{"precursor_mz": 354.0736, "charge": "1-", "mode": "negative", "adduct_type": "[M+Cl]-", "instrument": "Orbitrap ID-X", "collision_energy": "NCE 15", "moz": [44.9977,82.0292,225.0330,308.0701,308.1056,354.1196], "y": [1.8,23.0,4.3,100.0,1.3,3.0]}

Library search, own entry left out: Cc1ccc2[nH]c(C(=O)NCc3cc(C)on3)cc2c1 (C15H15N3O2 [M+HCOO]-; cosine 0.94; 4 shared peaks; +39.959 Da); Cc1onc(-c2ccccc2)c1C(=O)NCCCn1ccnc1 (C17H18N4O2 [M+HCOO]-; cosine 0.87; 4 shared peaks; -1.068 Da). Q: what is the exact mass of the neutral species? 319.1042. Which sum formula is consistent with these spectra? C17H18FNO2S.
